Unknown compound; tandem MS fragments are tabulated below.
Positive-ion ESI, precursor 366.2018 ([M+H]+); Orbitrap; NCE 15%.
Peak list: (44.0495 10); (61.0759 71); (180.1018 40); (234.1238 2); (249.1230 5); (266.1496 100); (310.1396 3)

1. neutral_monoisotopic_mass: 365.1951
2. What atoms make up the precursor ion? C18H28N3O5+
3. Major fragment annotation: 266.1496 C13H20N3O3+; 180.1018 C10H14NO2+; 61.0759 C2H9N2+
4. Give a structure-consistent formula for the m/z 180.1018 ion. C10H14NO2+
5. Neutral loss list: C5H8O2 (a Boc group, as isobutene + CO2) to 266.1496
6. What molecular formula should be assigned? C18H27N3O5
7. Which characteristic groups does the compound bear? ester, methoxy, urea, carbamate, benzene ring
8. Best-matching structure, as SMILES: c1ccccc1CC(NC(=O)NCCNC(=O)OC(C)(C)C)C(=O)OC
